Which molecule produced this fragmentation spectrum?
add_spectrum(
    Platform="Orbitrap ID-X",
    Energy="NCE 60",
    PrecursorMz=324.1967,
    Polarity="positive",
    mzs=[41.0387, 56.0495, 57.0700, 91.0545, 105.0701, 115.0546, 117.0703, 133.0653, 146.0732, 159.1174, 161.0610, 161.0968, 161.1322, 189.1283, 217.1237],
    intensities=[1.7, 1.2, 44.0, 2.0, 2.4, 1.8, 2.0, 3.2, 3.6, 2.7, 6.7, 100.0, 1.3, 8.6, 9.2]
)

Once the [M+H]+ adduct is accounted for, M = 324.1967 - 1.0073 = 323.1894 Da.
Formula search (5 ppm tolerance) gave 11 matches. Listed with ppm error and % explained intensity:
C18H26FNO3 -0.8 ppm, 96%
C21H25NO2 +2.8 ppm, 96%
C11H26FN7OS -2.9 ppm, 41%
Tie-break: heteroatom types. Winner C21H25NO2 (+2.8 ppm, RDBE 10); runner-up C18H26FNO3 needs more element kinds.
My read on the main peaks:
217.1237 C14H17O2+, loss of C7H9N
189.1283 C13H17O+, loss of C8H9NO
161.0968 C11H13O+, loss of C10H13NO
161.0610 C10H9O2+, loss of C11H17N
146.0732 C10H10O+, loss of C11H16NO
133.0653 C9H9O+, loss of C12H17NO
57.0700 C4H9+, loss of C17H17NO2; butyl cation
Bond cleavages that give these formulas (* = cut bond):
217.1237 *C(=O)CCC(=O)c1ccc(C(C)(C)C)cc1
189.1283 *CCC(=O)c1ccc(C(C)(C)C)cc1
161.0968 *C(=O)c1ccc(C(C)(C)C)cc1
161.0610 *C(=O)CCC(=O)c1ccc(*)cc1
The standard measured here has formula C21H25NO2 and structure Cc1ccccc1NC(=O)CCC(=O)c1ccc(C(C)(C)C)cc1.
